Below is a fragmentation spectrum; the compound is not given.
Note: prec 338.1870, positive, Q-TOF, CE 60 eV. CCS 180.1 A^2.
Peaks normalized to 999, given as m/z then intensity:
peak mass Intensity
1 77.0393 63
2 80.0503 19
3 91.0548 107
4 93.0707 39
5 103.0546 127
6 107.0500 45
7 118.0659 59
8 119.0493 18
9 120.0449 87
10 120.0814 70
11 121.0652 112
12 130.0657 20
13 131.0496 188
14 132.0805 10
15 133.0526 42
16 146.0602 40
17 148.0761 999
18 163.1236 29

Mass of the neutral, [M+H]+ basis: 338.1870 - 1.0073 = 337.1797 Da
Taking C20H23N3O2 from the 30 candidates at 10 ppm (+2.1 ppm error, RDBE 11).
Observed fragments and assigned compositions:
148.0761 C9H10NO+, loss of C11H14N2O
131.0496 C9H7O+, loss of C11H17N3O
121.0652 C8H9O+, loss of C12H15N3O
103.0546 C8H7+, loss of C12H17N3O2
91.0548 C7H7+, loss of C13H17N3O2; benzyl/tropylium
So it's O=C(C1NCCOc2ccccc21)N1CCC(c2ccncc2)CC1, which fits C20H23N3O2.
